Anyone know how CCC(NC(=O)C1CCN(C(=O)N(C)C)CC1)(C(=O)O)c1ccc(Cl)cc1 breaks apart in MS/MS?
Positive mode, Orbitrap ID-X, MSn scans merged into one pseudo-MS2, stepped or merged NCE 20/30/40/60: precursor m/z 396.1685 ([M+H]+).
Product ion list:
strong (>30%): 168.057 [C9H11ClN+]
medium (5-30%): 56.049 [C3H6N+] 72.044 [C3H6NO+] 84.081 [C5H10N+] 112.075 [C6H10NO+] 115.054 [C9H7+] 116.062 [C9H8+] 138.010 [C7H5ClN+] 183.113 [C9H15N2O2+]
weak (<5%): 89.038 133.089 [C9H11N+] 155.118 [C8H15N2O+]
